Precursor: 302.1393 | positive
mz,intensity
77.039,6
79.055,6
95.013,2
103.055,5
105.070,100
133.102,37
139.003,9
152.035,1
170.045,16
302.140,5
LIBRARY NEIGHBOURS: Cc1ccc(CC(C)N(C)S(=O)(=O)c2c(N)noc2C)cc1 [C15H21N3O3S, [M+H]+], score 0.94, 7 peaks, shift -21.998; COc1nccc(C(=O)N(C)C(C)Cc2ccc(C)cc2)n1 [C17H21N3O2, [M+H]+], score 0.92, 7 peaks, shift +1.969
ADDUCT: [M+H]+
NEUTRAL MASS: 301.1314
FORMULA: C17H19NO4
FRAGMENTS: 170.045 C7H8NO4+, 133.102 C10H13+, 105.070 C8H9+
GROUPS: carboxylic acid; amide; benzene ring; furan
SMILES: Cc1ccc(CC(C)N(C)C(=O)c2ccc(C(=O)O)o2)cc1
INSTRUMENT: Bruker timsTOF Pro 2
COLLISION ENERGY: stepped 20/40/60 eV
CCS: 167.5
